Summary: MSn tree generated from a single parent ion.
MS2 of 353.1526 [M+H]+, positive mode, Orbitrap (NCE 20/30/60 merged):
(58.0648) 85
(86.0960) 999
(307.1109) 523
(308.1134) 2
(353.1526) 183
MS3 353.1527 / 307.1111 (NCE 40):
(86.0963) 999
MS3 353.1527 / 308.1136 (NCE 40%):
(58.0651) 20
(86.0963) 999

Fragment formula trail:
C17H25N2O4S+, minus C2H6O gives C15H19N2O3S+
{"formula": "C17H24N2O4S", "name": "ethyl 2-{[(diethylamino)acetyl]amino}-7-oxo-4,5,6,7-tetrahydro-1-benzothiophene-3-carboxylate", "smiles": "CCOC(=O)c1c(NC(=O)CN(CC)CC)sc2c1CCCC2=O"}
